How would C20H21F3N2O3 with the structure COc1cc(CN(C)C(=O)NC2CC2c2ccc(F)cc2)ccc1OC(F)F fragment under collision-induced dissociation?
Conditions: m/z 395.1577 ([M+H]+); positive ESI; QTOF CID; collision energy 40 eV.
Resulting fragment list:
137.0604 100
187.0570 42 C9H9F2O2+
135.0610 2 C9H8F+
CCS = 193.1
